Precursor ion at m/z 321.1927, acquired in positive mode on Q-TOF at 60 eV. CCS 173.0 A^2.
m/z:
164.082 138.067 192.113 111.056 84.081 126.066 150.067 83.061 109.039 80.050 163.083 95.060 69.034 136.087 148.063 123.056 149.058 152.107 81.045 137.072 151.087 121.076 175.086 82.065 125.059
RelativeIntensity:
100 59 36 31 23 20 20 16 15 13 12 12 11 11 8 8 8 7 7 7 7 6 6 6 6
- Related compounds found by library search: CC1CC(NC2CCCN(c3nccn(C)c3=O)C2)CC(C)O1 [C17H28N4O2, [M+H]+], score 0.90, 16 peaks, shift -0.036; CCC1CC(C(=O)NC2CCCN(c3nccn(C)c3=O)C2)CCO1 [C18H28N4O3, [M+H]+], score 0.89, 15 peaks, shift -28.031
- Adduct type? [M+H]+
- Candidate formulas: C13H25FN4O4 (-1.7 ppm), C16H24N4O3 (+1.8 ppm), C11H25ClN8O (+4.5 ppm), C11H24F4N4O2 (+5.9 ppm); 18 CHNOPSFCl formulas within 10 ppm
- Neutral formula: C16H24N4O3
- Formula, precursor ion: C16H25N4O3+
- Which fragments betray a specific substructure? 84.081 = tetrahydropyridinium (piperidine type)
- Translate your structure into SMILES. CC1OCCC1C(=O)NC1CCCN(c2nccn(C)c2=O)C1
